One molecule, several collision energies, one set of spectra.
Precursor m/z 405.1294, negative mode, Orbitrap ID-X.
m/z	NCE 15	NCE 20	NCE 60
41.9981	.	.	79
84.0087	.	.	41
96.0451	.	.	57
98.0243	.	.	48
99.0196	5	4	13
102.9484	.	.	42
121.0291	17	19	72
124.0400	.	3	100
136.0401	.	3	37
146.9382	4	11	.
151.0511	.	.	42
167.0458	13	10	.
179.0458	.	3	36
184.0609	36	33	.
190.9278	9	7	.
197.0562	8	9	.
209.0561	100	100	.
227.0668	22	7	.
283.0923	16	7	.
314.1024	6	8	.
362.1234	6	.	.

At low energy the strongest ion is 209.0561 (C9H9N2O4-), but at high energy 124.0400 (C6H6NO2-) outgrows it.
1. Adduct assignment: [M-H]-
2. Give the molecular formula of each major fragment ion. 283.0923 C12H15N2O6-, 227.0668 C9H11N2O5-, 209.0561 C9H9N2O4-, 184.0609 C8H10NO4-, 179.0458 C8H7N2O3-, 167.0458 C7H7N2O3-, 151.0511 C7H7N2O2-, 136.0401 C7H6NO2-
3. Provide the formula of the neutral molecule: C19H22N2O8
4. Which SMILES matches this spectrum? C=C1CCOC2(C(O)C(C)(O)COC(=O)c3ccccc3)NC(=O)C1(O)NC2=O
5. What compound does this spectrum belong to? Bicyclomycin benzoate
